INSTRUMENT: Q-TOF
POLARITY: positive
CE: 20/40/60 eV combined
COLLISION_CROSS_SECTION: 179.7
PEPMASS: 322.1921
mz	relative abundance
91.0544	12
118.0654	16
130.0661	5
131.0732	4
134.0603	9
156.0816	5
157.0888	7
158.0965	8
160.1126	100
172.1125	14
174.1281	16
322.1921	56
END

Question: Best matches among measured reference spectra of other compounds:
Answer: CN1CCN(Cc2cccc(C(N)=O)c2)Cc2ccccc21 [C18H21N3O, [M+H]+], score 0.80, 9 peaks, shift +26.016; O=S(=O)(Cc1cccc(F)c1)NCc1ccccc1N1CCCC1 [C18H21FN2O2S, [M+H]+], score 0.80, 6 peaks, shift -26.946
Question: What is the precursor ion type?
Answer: [M+H]+
Question: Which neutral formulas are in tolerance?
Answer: C20H23N3O (+2.2 ppm), C18H28NO2P (-2.9 ppm), C10H21F2N9O (+3.5 ppm), C16H29ClFNO2 (-7.0 ppm), C17H27N3OS (-8.3 ppm); 17 CHNOPSFCl formulas within 10 ppm
Question: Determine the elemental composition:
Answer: C20H23N3O
Question: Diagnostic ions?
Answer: 91.0544 = benzyl/tropylium
Question: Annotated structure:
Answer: NC(=O)c1cccc(CN2Cc3ccccc3N3CCCC3C2)c1
